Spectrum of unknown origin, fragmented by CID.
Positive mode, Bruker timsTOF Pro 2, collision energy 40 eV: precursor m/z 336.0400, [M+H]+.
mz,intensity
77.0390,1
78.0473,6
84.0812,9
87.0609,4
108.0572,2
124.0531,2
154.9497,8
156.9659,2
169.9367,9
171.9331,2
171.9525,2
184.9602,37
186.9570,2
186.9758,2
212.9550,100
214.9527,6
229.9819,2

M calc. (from [M+H]+): 336.0400 - 1.0073 = 335.0327 Da
Allowing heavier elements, C13H16BrF2NO2 fits at -1.6 ppm (RDBE 5).
Consistent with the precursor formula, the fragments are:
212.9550 C8H6BrO2+, loss of C5H11F2N
184.9602 C7H6BrO+, loss of C6H11F2NO
169.9367 C6H3BrO+, loss of C7H14F2NO
87.0609 C5H8F+, loss of C8H9BrFNO2
84.0812 C5H10N+, loss of C8H7BrF2O2
Solution: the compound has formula C13H16BrF2NO2 and SMILES COc1ccc(Br)c(C(=O)NCCCC(C)(F)F)c1.
